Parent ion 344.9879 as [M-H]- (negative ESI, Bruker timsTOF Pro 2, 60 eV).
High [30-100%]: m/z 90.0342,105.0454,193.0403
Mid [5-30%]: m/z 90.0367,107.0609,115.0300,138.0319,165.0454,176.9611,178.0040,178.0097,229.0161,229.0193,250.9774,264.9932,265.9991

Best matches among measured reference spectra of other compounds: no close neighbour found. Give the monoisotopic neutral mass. 345.9946. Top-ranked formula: C13H12Cl2N2O3S. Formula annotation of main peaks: 107.0609 C6H7N2-; 105.0454 C6H5N2-; 90.0342 C6H4N-. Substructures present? methoxy, sulfonamide, benzene ring, pyridine, aryl chloride. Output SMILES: COc1c(S(=O)(=O)Nc2ncccc2C)ccc(Cl)c1Cl.
